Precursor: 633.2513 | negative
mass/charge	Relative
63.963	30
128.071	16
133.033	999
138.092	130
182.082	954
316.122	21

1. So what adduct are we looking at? [2M-H]-
2. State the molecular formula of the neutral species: C14H23NO5S
3. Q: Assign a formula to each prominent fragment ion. 182.082 C9H12NO3-, 138.092 C8H12NO-, 133.033 C5H9O2S-, 63.963 O2S-
4. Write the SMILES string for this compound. CC1(C(=O)O)CCN(C(=O)CCS(=O)(=O)C2CCCC2)C1
5. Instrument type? Bruker timsTOF Pro 2
6. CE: 60 eV
7. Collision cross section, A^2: 239.0
